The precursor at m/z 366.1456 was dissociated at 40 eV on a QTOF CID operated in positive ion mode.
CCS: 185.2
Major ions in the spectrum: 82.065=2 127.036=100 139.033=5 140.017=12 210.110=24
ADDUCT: [M+H]+
FORMULA: C18H21F2N3OS
SMILES: Cc1nc(C(=O)NC2CCN(Cc3ccc(F)c(F)c3)CC2)c(C)s1
